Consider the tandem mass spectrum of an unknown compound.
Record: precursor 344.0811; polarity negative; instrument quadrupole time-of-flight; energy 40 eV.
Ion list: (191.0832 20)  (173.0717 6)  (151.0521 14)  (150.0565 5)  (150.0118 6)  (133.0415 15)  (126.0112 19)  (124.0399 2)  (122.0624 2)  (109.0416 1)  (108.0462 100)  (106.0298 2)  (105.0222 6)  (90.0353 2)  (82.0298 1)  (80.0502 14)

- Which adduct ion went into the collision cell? [M-H]-
- Monoisotopic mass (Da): 345.0880
- Proposed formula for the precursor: C17H15ClN3O3-
- List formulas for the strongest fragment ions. 191.0832 C10H11N2O2-; 173.0717 C10H9N2O-; 151.0521 C7H7N2O2-; 150.0118 C8H5ClN-; 133.0415 C7H5N2O-; 126.0112 C6H5ClN-; 108.0462 C6H6NO-; 80.0502 C5H6N-
- Fragment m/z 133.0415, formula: C7H5N2O-
- Lost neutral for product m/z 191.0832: C7H4ClNO
- Which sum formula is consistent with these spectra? C17H16ClN3O3
- Unsaturation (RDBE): 11
- Present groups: amide, lactam, benzene ring, pyridine, aryl chloride
- SMILES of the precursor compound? Cn1ccc(C(=O)NC2CC(=O)N(c3ccccc3Cl)C2)cc1=O
- What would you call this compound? N-[1-(2-chlorophenyl)-5-oxopyrrolidin-3-yl]-1-methyl-2-oxo-1,2-dihydropyridine-4-carboxamide
